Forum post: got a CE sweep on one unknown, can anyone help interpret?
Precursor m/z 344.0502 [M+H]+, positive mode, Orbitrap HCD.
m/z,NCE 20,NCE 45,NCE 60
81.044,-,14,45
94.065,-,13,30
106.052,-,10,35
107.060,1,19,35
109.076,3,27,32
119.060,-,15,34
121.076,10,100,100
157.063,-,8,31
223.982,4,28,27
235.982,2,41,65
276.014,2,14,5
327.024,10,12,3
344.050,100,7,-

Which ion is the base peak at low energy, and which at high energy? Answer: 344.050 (C15H15BrN5+) and 121.076 (C7H9N2+), respectively.
1. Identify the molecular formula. C15H14BrN5
2. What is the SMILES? C1C(Cn2ccnc2)CN1c1ncnc2ccc(Br)cc12
